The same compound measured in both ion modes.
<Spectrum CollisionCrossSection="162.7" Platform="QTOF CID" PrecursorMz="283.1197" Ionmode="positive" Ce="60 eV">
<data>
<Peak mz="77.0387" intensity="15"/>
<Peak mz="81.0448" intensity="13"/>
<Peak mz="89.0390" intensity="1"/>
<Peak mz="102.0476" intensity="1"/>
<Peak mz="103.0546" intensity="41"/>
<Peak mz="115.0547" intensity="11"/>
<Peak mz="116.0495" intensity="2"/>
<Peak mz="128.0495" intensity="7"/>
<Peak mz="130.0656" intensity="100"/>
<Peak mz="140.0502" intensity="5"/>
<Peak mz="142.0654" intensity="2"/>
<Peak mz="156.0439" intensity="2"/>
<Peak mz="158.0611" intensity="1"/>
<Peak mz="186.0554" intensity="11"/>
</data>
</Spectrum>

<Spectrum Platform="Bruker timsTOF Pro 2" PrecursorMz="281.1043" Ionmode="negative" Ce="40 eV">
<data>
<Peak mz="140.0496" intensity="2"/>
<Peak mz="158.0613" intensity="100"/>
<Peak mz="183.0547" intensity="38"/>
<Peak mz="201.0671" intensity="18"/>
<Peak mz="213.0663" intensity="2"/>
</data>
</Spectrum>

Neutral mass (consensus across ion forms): 282.1124 from 283.1197 as [M+H]+; 282.1116 from 281.1043 as [M-H]-
{"formula": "C15H14N4O2", "fragments": "from the [M-H]- precursor, 201.0671 C11H9N2O2-; 183.0547 C11H7N2O-; 158.0613 C10H8NO-", "smiles": "Cc1c(C(=O)NCc2ncc[nH]2)c(O)nc2ccccc12"}
